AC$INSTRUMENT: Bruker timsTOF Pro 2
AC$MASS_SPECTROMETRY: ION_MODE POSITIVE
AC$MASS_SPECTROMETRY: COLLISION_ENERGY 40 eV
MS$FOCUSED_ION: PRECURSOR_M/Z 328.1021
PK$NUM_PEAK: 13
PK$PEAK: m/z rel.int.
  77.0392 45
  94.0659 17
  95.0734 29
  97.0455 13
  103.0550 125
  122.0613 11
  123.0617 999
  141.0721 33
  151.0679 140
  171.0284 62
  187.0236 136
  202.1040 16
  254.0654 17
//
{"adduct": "[M+H]+", "formula": "C15H18FNO4S", "groups": "carboxylic acid; sulfonamide; benzene ring; pyrrolidine; aryl fluoride", "smiles": "Cc1cc(S(=O)(=O)N2C3CCC2C(C(=O)O)C3)cc(C)c1F"}
